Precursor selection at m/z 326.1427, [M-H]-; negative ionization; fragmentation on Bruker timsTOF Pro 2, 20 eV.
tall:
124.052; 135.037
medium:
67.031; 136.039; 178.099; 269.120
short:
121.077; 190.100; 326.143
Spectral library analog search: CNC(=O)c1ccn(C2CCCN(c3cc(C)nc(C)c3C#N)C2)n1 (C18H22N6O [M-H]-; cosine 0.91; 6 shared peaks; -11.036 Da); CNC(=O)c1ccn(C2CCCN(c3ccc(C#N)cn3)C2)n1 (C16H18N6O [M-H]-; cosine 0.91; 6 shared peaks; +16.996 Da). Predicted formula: C17H18FN5O. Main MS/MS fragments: 269.120 C15H14FN4-; 178.099 C9H12N3O-; 135.037 C7H4FN2-; 124.052 C5H6N3O-; 67.031 C3H3N2-. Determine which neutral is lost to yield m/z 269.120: C2H3NO. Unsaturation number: 11. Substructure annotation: amide, aniline nitrogen, nitrile, benzene ring, piperidine, pyrazole, aryl fluoride. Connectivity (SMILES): CNC(=O)c1ccn(C2CCCN(c3cccc(F)c3C#N)C2)n1.
